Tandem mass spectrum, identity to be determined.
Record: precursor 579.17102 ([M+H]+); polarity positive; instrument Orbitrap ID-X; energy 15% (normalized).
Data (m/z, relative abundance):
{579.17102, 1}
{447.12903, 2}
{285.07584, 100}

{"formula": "C27H30O14", "name": "6''-O-xylosyl-glycitin", "smiles": "COc1cc2c(=O)c(-c3ccc(O)cc3)coc2cc1OC1OC(COC2OCC(O)C(O)C2O)C(O)C(O)C1O"}
